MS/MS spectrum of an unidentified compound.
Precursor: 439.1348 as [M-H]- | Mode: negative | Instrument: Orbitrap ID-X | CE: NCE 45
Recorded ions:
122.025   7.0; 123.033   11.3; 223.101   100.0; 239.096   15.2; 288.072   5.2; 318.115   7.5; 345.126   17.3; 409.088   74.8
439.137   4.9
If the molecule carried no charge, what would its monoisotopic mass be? 440.1406. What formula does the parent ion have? C23H23N2O5S-. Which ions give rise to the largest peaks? 409.088 C21H17N2O5S-; 288.072 C15H14NO3S-. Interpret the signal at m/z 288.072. C15H14NO3S-. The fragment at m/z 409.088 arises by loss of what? C2H6. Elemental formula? C23H24N2O5S. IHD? 13. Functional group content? amide, methoxy, aniline nitrogen, sulfonamide, benzene ring. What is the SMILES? c1cc(S(=O)(=O)Nc2cc(OC)ccc2OC)ccc1NC(=O)CCc1ccccc1.
